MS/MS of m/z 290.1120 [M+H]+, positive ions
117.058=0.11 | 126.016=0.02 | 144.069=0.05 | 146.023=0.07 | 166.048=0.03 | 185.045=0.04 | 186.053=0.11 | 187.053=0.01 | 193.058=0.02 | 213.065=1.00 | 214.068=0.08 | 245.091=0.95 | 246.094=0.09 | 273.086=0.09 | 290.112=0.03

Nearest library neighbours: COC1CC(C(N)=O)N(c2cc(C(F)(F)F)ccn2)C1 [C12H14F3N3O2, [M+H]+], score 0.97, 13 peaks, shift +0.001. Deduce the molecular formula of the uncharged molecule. C12H14F3N3O2. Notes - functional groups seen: amide; methoxy; pyridine; pyrrolidine; trifluoromethyl. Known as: (2S,4S)-4-methoxy-1-[5-(trifluoromethyl)pyridin-2-yl]pyrrolidine-2-carboxamide. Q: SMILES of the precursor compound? COC1CC(C(N)=O)N(c2ccc(C(F)(F)F)cn2)C1. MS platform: Bruker timsTOF Pro 2. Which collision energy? 20/40/60 eV combined. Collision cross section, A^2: 156.5.
